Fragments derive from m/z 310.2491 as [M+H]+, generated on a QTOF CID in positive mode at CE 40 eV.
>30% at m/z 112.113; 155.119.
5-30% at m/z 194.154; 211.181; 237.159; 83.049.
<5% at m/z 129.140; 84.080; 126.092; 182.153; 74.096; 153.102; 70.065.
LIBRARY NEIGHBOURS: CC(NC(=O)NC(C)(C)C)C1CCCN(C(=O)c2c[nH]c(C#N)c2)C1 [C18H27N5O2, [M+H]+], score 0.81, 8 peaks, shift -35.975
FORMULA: C17H31N3O2
NAME: 3-tert-butyl-1-[1-(1-cyclobutanecarbonylpiperidin-3-yl)ethyl]urea
SMILES: CC(NC(=O)NC(C)(C)C)C1CCCN(C(=O)C2CCC2)C1
